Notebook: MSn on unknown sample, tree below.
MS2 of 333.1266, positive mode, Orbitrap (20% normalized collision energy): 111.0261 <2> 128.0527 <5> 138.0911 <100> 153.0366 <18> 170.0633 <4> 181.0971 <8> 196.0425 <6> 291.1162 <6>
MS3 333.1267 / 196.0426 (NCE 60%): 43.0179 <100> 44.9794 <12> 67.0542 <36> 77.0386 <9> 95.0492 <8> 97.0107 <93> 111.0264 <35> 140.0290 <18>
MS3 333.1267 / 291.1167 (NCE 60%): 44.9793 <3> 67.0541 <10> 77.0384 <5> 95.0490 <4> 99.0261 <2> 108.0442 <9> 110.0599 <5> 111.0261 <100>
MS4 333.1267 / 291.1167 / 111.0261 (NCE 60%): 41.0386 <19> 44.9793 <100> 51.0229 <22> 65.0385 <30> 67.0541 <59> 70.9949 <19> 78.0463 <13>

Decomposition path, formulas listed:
C17H21N2O3S+, minus C8H11NO gives C9H10NO2S+
C17H21N2O3S+, minus C2H2O gives C15H19N2O2S+, minus C9H12N2O2 gives C6H7S+
Which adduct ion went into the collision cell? [M+H]+. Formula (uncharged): C17H20N2O3S. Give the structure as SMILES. CCOc1ccc(NC(=O)NCCc2ccc(C(C)=O)s2)cc1.
